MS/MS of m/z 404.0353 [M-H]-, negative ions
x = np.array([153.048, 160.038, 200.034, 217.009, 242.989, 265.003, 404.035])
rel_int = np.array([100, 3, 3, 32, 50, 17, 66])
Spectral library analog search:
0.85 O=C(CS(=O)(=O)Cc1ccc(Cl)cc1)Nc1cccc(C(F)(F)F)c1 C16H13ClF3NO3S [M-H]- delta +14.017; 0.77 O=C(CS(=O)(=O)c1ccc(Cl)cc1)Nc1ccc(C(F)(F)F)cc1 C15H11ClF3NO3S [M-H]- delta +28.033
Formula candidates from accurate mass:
C12H12F5N3O5S (+2.0 ppm), C17H15ClF3NO3S (+3.1 ppm), C14H14F6NO2PS (+9.6 ppm); 227 CHNOPSFCl formulas within 10 ppm
What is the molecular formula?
C17H15ClF3NO3S
Structure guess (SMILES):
c1cc(C(F)(F)F)ccc1NC(=O)CS(=O)(=O)C(C)c1ccc(Cl)cc1
Instrument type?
Bruker timsTOF Pro 2
Energy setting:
20 eV
CCS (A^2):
189.6
